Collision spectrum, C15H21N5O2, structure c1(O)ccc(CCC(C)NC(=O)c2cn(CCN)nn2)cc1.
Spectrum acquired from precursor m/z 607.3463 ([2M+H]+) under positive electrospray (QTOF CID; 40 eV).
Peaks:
m/z 111.056 1.00, 304.179 0.82, 166.123 0.47, 107.050 0.18, 156.089 0.13, 261.133 0.13, 71.060 0.10, 156.093 0.04.
CCS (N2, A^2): 236.7
